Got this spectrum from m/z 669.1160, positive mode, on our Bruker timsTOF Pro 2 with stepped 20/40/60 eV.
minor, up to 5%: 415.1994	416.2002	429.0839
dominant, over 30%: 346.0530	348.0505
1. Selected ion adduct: [2M+Na]+
2. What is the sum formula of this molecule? C15H12ClF2N3O
3. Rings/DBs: 10
